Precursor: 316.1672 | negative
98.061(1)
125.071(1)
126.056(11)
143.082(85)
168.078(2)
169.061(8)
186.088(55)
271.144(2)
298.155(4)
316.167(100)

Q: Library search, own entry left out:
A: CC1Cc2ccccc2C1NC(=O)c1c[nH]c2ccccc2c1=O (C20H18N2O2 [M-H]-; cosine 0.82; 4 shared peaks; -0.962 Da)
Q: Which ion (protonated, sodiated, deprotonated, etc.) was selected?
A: [M-H]-
Q: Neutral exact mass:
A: 317.1739
Q: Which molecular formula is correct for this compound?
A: C17H23N3O3
Q: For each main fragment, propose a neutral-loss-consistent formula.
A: 298.155 C17H20N3O2-, 186.088 C7H12N3O3-, 169.061 C7H9N2O3-, 143.082 C6H11N2O2-, 126.056 C6H8NO2-
Q: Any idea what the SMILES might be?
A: C1CC(CNC(=O)N2CCc3ccccc3CC2)OC1C(N)=O
Q: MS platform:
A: Bruker timsTOF Pro 2
Q: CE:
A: 20 eV
Q: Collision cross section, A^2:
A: 178.4
